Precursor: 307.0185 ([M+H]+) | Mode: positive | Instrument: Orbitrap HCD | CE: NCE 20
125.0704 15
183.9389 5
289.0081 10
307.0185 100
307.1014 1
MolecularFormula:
C12H11BrN4O
double_bond_equivalents:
9
Annotation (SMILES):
Cc1cc(C)nc(NC(=O)c2cncc(Br)c2)n1
